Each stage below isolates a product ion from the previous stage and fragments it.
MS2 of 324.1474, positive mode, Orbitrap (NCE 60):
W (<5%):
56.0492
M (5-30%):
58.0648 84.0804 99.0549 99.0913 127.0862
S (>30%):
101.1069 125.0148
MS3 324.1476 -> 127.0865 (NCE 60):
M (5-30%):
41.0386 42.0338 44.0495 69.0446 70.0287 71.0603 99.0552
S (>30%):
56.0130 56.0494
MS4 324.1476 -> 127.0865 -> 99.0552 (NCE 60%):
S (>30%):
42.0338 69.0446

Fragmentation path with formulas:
C16H23ClN3O2+ -(C10H12ClNO)-> C6H11N2O+ -(C2H4)-> C4H7N2O+
{"adduct": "[M+H]+", "formula": "C16H22ClN3O2", "smiles": "CC(Cc1cccc(Cl)c1)C(=O)N1CCCN(C(N)=O)CC1"}
